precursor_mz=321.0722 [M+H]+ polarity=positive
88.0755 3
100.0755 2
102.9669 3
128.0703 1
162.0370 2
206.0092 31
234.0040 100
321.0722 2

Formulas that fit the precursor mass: C12H12ClF3N4O (-0.8 ppm), C15H16N2O2S2 (-1.2 ppm), C15H11ClF2N4 (+2.8 ppm), C13H17ClO7 (-4.2 ppm); 45 CHNOPSFCl formulas within 5 ppm. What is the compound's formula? C15H16N2O2S2. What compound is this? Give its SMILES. O=C(CSc1nc(-c2ccccc2)cs1)N1CCOCC1. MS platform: Orbitrap ID-X. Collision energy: NCE 30.
